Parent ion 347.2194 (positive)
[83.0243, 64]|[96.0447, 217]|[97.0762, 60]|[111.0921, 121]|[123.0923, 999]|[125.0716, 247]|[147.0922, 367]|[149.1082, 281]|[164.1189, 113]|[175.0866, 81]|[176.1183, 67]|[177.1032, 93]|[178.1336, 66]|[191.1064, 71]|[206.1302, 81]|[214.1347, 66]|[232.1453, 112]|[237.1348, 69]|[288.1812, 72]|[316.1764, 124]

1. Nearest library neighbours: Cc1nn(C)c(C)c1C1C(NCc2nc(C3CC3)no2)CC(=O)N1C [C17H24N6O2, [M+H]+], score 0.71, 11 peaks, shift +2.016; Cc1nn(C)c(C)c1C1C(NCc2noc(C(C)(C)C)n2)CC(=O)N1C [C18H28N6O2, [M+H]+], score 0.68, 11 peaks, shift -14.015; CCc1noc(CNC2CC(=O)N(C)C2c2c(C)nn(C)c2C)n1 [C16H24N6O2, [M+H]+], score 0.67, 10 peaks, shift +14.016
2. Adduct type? [M+H]+
3. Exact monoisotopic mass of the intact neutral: 346.2117
4. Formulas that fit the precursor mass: C17H26N6O2 (+1.2 ppm), C12H26F4N6O (+4.9 ppm), C19H35ClOS (+7.0 ppm), C14H30N6O2S (-8.6 ppm), C17H31FN2O2S (+8.9 ppm); 27 CHNOPSFCl formulas within 10 ppm
5. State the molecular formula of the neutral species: C17H26N6O2
6. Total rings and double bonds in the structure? 8
7. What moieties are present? lactam; secondary amine; pyrazole
8. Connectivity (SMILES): Cc1noc(CCCNC2CC(=O)N(C)C2c2c(C)nn(C)c2C)n1
9. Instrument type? Bruker timsTOF Pro 2
10. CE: 40 eV
11. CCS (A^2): 183.1
